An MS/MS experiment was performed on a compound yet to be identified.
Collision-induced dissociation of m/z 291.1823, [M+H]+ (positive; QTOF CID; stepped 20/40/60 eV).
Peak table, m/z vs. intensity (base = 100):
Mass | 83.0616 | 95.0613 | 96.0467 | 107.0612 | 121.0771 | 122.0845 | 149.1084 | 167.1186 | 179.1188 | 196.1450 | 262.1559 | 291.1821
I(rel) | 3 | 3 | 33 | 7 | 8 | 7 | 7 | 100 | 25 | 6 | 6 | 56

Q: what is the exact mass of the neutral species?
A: 290.1743
Q: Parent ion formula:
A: C15H23N4O2+
Q: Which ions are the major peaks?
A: 179.1188 C10H15N2O+, 167.1186 C9H15N2O+, 122.0845 C7H10N2+, 121.0771 C7H9N2+, 96.0467 C5H6NO+
Q: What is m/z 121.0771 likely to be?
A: C7H9N2+
Q: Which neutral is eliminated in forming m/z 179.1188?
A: C5H8N2O
Q: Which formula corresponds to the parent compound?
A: C15H22N4O2
Q: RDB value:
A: 7
Q: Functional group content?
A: secondary amine; imidazole
Q: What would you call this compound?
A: [(2-methyl-1,3-oxazol-5-yl)methyl]({[(2R,3S)-2-(1-methyl-1H-imidazol-2-yl)oxan-3-yl]methyl})amine
Q: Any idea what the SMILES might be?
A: Cc1ncc(CNCC2CCCOC2c2nccn2C)o1
